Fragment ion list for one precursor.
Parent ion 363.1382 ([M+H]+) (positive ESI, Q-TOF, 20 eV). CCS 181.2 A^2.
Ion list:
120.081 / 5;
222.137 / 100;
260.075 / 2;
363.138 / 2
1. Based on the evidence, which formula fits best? C18H22N2O4S
2. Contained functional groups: amide, alcohol, aniline nitrogen, sulfonamide, benzene ring
3. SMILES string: Cc1ccc(N(CCC(=O)NCCO)S(=O)(=O)c2ccccc2)cc1
